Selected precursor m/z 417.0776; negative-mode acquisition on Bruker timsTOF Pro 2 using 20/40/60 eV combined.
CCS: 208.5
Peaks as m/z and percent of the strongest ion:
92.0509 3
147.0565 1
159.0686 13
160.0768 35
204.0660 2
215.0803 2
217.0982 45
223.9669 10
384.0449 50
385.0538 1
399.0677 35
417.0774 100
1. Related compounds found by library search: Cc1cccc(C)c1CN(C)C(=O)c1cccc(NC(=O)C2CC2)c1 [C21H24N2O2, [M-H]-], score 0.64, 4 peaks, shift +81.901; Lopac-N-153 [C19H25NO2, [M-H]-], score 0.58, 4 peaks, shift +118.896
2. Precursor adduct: [M-H]-
3. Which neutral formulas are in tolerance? C21H20Cl2N2O3 (-0.5 ppm), C14H22Cl2F2N4O2S (+9.6 ppm), C10H15F4N8O4P (-9.9 ppm); 272 CHNOPSFCl formulas within 10 ppm
4. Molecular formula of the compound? C21H20Cl2N2O3
5. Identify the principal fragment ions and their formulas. 399.0677 C21H17Cl2N2O2-; 384.0449 C20H14Cl2N2O2-; 223.9669 C10H4Cl2NO-; 217.0982 C12H13N2O2-; 160.0768 C10H10NO-
6. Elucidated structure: CN(C(=O)c1ccc(NC(=O)C2CC2)cc1)C1c2cc(Cl)cc(Cl)c2CC1O
